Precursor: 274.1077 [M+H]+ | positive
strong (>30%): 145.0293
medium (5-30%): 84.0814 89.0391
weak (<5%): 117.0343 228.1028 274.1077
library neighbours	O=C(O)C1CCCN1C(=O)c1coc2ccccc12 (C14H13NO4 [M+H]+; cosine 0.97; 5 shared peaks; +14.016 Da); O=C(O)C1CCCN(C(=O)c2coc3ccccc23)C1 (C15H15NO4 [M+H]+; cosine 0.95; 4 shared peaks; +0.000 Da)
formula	C15H15NO4
fragments	228.1028 C14H14NO2+; 145.0293 C9H5O2+; 117.0343 C8H5O+; 89.0391 C7H5+; 84.0814 C5H10N+
neutral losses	CH2O2 (formic acid (or H2O + CO)) to 228.1028
rdbe	9
smiles	O=C(O)C1CCCCN1C(=O)c1coc2ccccc12
instrument	Bruker timsTOF Pro 2
collision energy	20/40/60 eV combined
ccs	159.6
